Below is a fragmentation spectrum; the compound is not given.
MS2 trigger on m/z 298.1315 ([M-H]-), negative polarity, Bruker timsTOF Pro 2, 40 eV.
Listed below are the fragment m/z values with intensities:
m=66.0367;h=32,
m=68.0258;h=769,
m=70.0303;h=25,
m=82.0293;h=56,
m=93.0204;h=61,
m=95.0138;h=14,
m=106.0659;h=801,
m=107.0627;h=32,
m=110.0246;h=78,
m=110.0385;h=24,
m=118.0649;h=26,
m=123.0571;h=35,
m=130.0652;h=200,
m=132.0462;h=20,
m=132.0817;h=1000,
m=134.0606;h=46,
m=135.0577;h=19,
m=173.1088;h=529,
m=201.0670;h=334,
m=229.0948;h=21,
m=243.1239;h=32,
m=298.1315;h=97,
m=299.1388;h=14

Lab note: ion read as [M-H]-, so M = 298.1315 + 1.0073 = 299.1388 Da.
Formula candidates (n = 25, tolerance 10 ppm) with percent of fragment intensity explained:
C15H17N5O2 +1.8 ppm, 98%
C12H18FN5O3 -2.0 ppm, 91%
C13H22N3O3P -3.7 ppm, 89%
Consensus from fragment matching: C15H17N5O2 (+1.8 ppm error, RDBE 10).
How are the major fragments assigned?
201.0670 C11H9N2O2-, loss of C4H7N3
173.1088 C11H13N2-, loss of C4H3N3O2
132.0817 C9H10N-, loss of C6H6N4O2
130.0652 C9H8N-, loss of C6H8N4O2
110.0246 C5H4NO2-, loss of C10H12N4
106.0659 C7H8N-, loss of C8H8N4O2
68.0258 C2H2N3-, loss of C13H14N2O2
ID: Cc1ccc(N2CCCC(NC(=O)c3c[nH]nn3)C2=O)cc1  FORMULA: C15H17N5O2
